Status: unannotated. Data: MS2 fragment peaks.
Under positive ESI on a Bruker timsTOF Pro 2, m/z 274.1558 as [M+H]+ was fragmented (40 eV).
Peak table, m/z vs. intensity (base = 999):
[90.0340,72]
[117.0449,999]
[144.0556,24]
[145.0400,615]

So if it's [M+H]+, the molecule itself is 274.1558 - 1.0073 = 273.1485 Da.
The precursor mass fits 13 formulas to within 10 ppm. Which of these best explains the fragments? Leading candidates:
C15H19N3O2 +2.9 ppm, 100%
C13H24NO3P -3.1 ppm, 96%
C14H24ClNO2 -3.8 ppm, 96%
The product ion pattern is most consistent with C15H19N3O2 (mass error +2.9 ppm, RDBE 8).
Main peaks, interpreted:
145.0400 C8H5N2O+, loss of C7H15NO
117.0449 C7H5N2+, loss of C8H15NO2
The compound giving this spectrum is N-(2-cyclobutyl-3-hydroxypropyl)pyrrolo[1,2-c]pyrimidine-3-carboxamide, C15H19N3O2, SMILES c1(C(=O)NCC(CO)C2CCC2)cc2cccn2cn1.
